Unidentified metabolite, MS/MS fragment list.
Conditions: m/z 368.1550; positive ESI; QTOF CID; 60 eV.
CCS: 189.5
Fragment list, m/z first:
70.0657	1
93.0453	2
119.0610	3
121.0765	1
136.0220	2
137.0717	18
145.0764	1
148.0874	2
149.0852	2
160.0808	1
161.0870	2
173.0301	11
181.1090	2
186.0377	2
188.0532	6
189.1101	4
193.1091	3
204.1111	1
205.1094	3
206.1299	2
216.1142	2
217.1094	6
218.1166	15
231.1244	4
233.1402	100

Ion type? [M+H]+
Which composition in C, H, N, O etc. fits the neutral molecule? C19H21N5OS
Chemical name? 2-{1-[6-(morpholin-4-yl)pyrimidin-4-yl]pyrrolidin-2-yl}-1,3-benzothiazole
Enter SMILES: c1ccc2sc(C3CCCN3c3cc(N4CCOCC4)ncn3)nc2c1
